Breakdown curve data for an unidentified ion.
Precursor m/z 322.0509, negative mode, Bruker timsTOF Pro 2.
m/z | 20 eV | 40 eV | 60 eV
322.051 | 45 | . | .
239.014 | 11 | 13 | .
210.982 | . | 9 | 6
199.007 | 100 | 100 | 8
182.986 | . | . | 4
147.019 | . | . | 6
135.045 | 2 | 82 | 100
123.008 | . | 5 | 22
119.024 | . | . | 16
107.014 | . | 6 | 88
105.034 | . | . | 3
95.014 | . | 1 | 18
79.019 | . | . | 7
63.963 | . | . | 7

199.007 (C8H7O4S-) is most intense at low collision energy but is overtaken by 135.045 (C8H7O2-) at high collision energy.
{"adduct": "[M-H]-", "fragments": "199.007 C8H7O4S-, 135.045 C8H7O2-, 107.014 C6H3O2-", "formula": "C13H13N3O5S", "smiles": "O=S(=O)(Nc1noc(C2CC2)n1)c1ccc2c(c1)OCCO2"}
